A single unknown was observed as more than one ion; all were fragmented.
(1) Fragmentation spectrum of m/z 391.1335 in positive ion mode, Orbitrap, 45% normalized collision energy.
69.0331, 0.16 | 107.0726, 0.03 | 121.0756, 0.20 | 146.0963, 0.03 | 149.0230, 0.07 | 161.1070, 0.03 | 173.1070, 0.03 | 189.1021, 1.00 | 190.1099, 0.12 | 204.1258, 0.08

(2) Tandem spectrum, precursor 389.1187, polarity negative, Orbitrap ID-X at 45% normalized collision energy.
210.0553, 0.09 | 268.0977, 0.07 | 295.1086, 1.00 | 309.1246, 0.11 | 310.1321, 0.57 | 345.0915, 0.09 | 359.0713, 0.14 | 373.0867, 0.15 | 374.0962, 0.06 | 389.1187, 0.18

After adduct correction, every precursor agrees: 390.1262 from 391.1335 as [M+H]+; 390.1260 from 389.1187 as [M-H]-.
formula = C19H22N2O5S
fragments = from the [M-H]- precursor, 374.0962 C18H18N2O5S-; 373.0867 C18H17N2O5S-; 359.0713 C17H15N2O5S-; 345.0915 C17H17N2O4S-
smiles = COc1ccc(S(=O)(=O)Nc2ccc(N3CCCC3=O)c(C)c2)cc1OC
